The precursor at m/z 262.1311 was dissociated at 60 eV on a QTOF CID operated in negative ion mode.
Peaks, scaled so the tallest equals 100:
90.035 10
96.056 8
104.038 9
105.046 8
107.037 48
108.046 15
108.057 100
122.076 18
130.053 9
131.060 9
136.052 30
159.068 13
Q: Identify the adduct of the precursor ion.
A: [M-H]-
Q: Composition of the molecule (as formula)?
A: C12H17N5O2
Q: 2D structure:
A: COC1CC(c2nc(C)n[nH]2)N(Cc2ccno2)C1
